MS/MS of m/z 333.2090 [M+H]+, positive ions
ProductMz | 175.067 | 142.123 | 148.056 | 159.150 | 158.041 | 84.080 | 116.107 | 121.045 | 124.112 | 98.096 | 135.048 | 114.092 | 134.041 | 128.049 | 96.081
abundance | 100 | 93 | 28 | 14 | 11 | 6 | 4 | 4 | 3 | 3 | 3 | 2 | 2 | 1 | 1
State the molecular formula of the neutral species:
C18H25FN4O
What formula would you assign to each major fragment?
175.067 C10H8FN2+, 159.150 C8H19N2O+, 158.041 C10H5FN+, 142.123 C8H16NO+, 84.080 C5H10N+
SMILES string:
CC1CN(CCNCc2c[nH]nc2-c2ccc(F)cc2)CC(C)O1
Name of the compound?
[2-(2,6-dimethylmorpholin-4-yl)ethyl]({[3-(4-fluorophenyl)-1H-pyrazol-4-yl]methyl})amine
Which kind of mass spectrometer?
Bruker timsTOF Pro 2
Which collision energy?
40 eV
CCS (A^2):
170.9
